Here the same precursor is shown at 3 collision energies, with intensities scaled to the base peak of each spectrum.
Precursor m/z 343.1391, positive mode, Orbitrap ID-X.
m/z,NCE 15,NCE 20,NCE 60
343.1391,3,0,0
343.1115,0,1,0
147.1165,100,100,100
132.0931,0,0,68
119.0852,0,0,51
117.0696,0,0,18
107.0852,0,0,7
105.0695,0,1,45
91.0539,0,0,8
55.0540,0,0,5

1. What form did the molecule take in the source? [M+H]+
2. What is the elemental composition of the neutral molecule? C18H19FN4S
3. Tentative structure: CC(C)(C)c1ccc(CSc2nnnn2-c2ccccc2F)cc1
